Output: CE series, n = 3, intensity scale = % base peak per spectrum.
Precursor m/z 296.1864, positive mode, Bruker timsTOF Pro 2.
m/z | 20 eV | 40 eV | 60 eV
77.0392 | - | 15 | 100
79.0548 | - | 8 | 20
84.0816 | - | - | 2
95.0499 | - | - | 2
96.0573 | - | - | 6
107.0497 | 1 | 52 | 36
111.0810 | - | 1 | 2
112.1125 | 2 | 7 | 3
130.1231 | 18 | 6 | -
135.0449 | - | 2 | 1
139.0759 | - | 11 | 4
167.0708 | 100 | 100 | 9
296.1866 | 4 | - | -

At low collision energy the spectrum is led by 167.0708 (C9H11O3+); at high energy, 77.0392 (C6H5+) takes over.
What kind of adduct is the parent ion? [M+H]+. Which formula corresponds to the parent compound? C16H25NO4. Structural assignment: COC(=O)c1oc(C(C)N2CCCC(C(C)O)C2)cc1C. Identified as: methyl 5-{1-[3-(1-hydroxyethyl)piperidin-1-yl]ethyl}-3-methylfuran-2-carboxylate.
